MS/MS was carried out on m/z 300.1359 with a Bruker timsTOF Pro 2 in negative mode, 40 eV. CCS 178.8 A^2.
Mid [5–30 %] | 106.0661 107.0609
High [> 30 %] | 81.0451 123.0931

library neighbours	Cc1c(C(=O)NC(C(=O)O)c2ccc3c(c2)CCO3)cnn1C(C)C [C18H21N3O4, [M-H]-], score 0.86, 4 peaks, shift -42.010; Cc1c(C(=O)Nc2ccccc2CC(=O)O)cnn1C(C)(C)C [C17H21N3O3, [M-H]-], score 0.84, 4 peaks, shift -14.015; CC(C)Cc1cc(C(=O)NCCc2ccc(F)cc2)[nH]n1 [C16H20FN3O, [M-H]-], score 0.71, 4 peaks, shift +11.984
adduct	[M-H]-
candidate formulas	C16H19N3O3 (+1.8 ppm), C13H23ClF3NO (+3.8 ppm), C9H16FN9O2 (+6.9 ppm); 31 CHNOPSFCl formulas within 10 ppm
formula	C16H19N3O3
groups	carboxylic acid; amide; benzene ring; pyrazole
smiles	Cc1c(C(=O)Nc2ccccc2CC(=O)O)cnn1C(C)C
